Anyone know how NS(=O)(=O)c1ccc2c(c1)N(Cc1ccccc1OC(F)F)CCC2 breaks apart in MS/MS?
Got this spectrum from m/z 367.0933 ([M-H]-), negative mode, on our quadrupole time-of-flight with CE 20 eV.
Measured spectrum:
Product m/z | RA | annotation
:--- | :--- | :---
173.072 | 2 | 
194.028 | 14 | C9H8NO2S-
196.044 | 4 | C9H10NO2S-
211.055 | 25 | C9H11N2O2S-
221.039 | 7 | 
300.072 | 7 | C16H14NO3S-
302.086 | 2 | C16H16NO3S-
317.097 | 100 | C16H17N2O3S-
367.093 | 61 | C17H17F2N2O3S-
CCS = 179.7
